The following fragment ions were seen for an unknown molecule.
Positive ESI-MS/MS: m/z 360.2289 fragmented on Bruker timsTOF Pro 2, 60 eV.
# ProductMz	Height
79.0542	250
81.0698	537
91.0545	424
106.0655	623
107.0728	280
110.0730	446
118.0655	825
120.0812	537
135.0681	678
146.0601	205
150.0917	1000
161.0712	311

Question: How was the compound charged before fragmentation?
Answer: [M+H]+
Question: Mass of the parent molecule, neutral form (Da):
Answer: 359.2209
Question: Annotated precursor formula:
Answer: C20H30N3O3+
Question: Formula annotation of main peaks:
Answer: 161.0712 C9H9N2O+, 150.0917 C9H12NO+, 135.0681 C8H9NO+, 120.0812 C8H10N+, 118.0655 C8H8N+, 106.0655 C7H8N+, 91.0545 C7H7+, 81.0698 C6H9+
Question: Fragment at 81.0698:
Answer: C6H9+
Question: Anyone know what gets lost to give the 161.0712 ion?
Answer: C11H21NO2
Question: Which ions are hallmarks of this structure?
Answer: 91.0545 = benzyl/tropylium
Question: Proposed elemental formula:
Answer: C20H29N3O3
Question: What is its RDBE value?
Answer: 8
Question: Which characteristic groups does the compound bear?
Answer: amide; methoxy; urea; benzene ring
Question: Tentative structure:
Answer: COCC(=O)Nc1cccc(CNC(=O)N2CC3CCCCCCC32)c1
